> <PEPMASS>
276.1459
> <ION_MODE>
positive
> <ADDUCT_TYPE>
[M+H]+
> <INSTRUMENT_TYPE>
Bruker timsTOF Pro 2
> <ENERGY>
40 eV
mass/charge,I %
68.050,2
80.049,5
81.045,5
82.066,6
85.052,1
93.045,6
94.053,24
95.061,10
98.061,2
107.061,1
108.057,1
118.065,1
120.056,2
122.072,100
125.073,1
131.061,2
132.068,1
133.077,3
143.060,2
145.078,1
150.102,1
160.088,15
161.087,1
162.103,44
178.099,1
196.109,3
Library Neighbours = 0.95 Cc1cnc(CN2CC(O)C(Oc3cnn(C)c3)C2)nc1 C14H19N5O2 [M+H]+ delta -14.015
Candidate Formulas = C13H17N5O2 (+1.4 ppm), C10H18FN5O3 (-2.7 ppm), C12H22ClN3O2 (-5.2 ppm), C7H19F2N5O4 (-6.9 ppm); 11 CHNOPSFCl formulas within 10 ppm
Formula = C13H17N5O2
Fragments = 162.103 C9H12N3+; 160.088 C9H10N3+; 122.072 C6H8N3+; 95.061 C5H7N2+; 94.053 C5H6N2+; 93.045 C5H5N2+; 82.066 C5H8N+; 80.049 C5H6N+
Smiles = c1c(OC2CN(Cc3ncccn3)CC2O)cnn1C
